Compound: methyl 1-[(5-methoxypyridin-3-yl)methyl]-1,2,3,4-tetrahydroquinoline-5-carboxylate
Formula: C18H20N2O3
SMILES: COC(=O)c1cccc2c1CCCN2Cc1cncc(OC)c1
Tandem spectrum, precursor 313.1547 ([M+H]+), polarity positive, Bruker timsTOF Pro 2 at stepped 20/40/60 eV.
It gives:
mz = [80.0502, 109.0528, 122.0607, 123.0684, 124.0762, 130.0656, 131.0731, 144.0811, 190.0869, 204.1023, 313.1555];
I = [14, 18, 3, 13, 100, 3, 2, 4, 5, 2, 9];
CCS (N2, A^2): 179.9
